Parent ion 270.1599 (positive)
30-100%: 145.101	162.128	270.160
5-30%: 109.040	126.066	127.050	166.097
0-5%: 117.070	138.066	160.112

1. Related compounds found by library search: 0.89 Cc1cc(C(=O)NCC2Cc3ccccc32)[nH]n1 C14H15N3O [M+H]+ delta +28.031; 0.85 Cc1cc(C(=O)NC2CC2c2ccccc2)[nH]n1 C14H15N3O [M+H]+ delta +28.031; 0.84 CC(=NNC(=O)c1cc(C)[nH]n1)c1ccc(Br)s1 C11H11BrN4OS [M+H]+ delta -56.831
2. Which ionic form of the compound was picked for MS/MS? [M+H]+
3. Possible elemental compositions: C16H19N3O (-0.7 ppm), C8H21ClFN7 (-1.8 ppm), C13H20FN3O2 (-4.9 ppm); 5 CHNOPSFCl formulas within 5 ppm
4. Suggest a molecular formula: C16H19N3O
5. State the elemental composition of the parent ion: C16H20N3O+
6. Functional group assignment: amide, benzene ring, pyrazole
7. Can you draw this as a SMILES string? CCC1Cc2ccccc2CN1C(=O)c1cc(C)[nH]n1
8. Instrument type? Orbitrap ID-X
9. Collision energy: NCE 20
